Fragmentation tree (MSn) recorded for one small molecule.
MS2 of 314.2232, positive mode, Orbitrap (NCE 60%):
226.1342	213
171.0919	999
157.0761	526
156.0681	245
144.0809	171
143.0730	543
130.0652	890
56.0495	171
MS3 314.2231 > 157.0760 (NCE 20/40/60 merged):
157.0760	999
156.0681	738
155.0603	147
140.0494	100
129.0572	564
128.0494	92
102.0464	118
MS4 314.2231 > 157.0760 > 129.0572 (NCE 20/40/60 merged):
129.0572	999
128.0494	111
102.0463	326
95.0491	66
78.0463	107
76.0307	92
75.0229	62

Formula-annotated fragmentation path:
C19H28N3O+ -(C9H19NO)-> C10H9N2+ -(CH2N)-> C9H7N+
adduct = [M+H]+
formula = C19H27N3O
smiles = CC(C)(C)C(O)CN1CCN(c2ccnc3ccccc23)CC1
